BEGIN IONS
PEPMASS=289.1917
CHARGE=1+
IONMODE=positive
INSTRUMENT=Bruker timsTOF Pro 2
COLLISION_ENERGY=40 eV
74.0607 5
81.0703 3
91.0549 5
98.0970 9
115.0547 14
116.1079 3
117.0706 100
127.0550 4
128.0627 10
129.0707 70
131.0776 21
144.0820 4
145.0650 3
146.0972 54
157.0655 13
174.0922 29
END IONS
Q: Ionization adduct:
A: [M+H]+
Q: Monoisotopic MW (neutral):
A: 288.1838
Q: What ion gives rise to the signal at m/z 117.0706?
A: C9H9+
Q: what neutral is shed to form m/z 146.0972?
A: C7H13NO2
Q: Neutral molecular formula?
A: C17H24N2O2
Q: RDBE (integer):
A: 7
Q: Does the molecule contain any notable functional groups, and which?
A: amide; secondary amine; benzene ring
Q: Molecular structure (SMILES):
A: CC1CC(NC(=O)Cc2cccc3c2CCNC3)C(C)O1
Q: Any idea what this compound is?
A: N-(2,5-dimethyloxolan-3-yl)-2-(1,2,3,4-tetrahydroisoquinolin-5-yl)acetamide
